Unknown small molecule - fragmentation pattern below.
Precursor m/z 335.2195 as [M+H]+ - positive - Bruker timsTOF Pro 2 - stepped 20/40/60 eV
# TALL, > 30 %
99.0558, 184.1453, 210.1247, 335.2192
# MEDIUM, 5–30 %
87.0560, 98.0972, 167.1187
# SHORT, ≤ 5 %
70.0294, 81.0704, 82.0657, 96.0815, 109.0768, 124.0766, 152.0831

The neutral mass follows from [M+H]+ as 335.2195 - 1.0073 = 334.2122 Da.
Q: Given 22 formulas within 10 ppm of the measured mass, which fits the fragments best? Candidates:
C16H26N6O2 +1.5 ppm, 100%
C13H27FN6O3 -1.9 ppm, 100%
C14H31N4O3P -3.5 ppm, 100%
C15H31ClN4O2 -4.0 ppm, 94%
Tied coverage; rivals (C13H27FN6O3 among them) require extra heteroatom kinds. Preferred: C16H26N6O2, +1.5 ppm, RDBE 7.
Working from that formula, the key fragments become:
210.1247 C10H16N3O2+, loss of C6H11N3
184.1453 C9H18N3O+, loss of C7H9N3O
167.1187 C9H15N2O+, loss of C7H12N4O
109.0768 C6H9N2+, loss of C10H18N4O2
99.0558 C4H7N2O+, loss of C12H20N4O
98.0972 C6H12N+, loss of C10H15N5O2
87.0560 C3H7N2O+, loss of C13H20N4O
Pieces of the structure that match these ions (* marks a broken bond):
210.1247 *C(=O)N1CCC(CN2CCNC2=O)CC1
184.1453 *N1CCC(CN2CCNC2=O)CC1
109.0768 *CCc1cnn(C)c1
99.0558 *CN1CCNC1=O
Annotation: Cn1cc(CCNC(=O)N2CCC(CN3CCNC3=O)CC2)cn1, C16H26N6O2
Other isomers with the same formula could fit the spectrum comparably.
